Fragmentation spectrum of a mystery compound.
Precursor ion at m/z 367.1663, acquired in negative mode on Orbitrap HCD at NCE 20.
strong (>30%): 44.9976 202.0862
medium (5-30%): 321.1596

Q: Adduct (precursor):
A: [M+HCOO]-
Q: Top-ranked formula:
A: C20H22N2O2
Q: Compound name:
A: 1-(4-methylphenyl)-5-oxo-N-(1-phenylethyl)pyrrolidine-3-carboxamide
Q: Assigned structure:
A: Cc1ccc(N2CC(C(=O)NC(C)c3ccccc3)CC2=O)cc1
